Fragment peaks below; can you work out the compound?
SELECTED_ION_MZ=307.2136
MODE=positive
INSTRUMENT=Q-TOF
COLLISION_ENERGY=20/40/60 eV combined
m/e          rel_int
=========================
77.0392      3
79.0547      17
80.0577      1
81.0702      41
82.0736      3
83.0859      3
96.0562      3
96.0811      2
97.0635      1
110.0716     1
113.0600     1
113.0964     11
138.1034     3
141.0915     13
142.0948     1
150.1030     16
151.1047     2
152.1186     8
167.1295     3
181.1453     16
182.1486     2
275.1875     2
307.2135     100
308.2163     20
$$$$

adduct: [M+H]+
formula: C16H26N4O2
groups: amide, methoxy
name: 1-(2-methoxyethyl)-N-({5H,6H,7H,8H,9H-[1,2,4]triazolo[4,3-a]azepin-3-yl}methyl)cyclobutane-1-carboxamide
smiles: COCCC1(C(=O)NCc2nnc3n2CCCCC3)CCC1
